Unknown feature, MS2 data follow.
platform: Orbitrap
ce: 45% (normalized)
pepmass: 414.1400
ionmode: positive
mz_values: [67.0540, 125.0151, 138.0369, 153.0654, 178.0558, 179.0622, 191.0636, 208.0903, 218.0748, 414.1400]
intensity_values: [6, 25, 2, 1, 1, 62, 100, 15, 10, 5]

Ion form [M+H]+; neutral M computed as 414.1400 - 1.0073 = 413.1327.
87 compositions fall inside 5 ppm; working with C22H24ClN3OS (-0.3 ppm; RDBE 12).
Annotated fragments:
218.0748 C11H12N3S+, loss of C11H13ClO
208.0903 C10H14N3S+, loss of C12H11ClO
191.0636 C10H11N2S+, loss of C12H14ClNO
179.0622 C11H12Cl+, loss of C11H13N3OS
125.0151 C7H6Cl+, loss of C15H19N3OS; chlorobenzyl
67.0540 C5H7+, loss of C17H18ClN3OS
Everything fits Cn1cc(-c2cccs2)nc1CCNC(=O)C1(c2ccc(Cl)cc2)CCCC1, a C22H24ClN3OS molecule.
